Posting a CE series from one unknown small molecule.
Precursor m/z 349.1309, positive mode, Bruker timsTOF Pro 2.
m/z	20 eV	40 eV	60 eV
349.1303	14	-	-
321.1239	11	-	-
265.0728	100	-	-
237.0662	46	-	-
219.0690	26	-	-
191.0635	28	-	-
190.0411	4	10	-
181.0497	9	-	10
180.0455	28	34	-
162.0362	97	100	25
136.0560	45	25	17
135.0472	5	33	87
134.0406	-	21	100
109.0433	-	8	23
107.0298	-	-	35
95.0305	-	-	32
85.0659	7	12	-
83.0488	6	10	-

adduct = [M+H]+
fragments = 265.0728 C11H10FN4O3+, 219.0690 C10H8FN4O+, 190.0411 C9H5FN3O+, 109.0433 C7H6F+, 95.0305 C6H4F+, 85.0659 C5H9O+
formula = C16H17FN4O4
name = 2-{1-[1-(4-fluorophenyl)-1H-1,2,3-triazol-4-yl]-N-(oxan-4-yl)formamido}acetic acid
smiles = O=C(O)CN(C(=O)c1cn(-c2ccc(F)cc2)nn1)C1CCOCC1
